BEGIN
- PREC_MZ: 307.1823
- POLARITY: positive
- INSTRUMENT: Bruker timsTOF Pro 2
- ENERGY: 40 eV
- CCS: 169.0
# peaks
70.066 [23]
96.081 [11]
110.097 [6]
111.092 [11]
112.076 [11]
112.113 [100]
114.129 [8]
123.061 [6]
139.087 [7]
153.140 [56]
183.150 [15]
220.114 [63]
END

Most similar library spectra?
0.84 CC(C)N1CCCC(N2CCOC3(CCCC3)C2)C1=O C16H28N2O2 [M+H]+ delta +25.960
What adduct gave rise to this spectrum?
[M+H]+
Assigned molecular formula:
C17H23FN2O2
Formula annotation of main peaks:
220.114 C13H15FNO+, 183.150 C10H19N2O+, 153.140 C9H17N2+, 112.113 C7H14N+, 112.076 C6H10NO+, 111.092 C6H11N2+, 96.081 C6H10N+, 70.066 C4H8N+
Which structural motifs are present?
lactam; tertiary amine; benzene ring; aryl fluoride
Structure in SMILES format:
CC(C)N1CCCC(N2CCOc3cccc(F)c3C2)C1=O
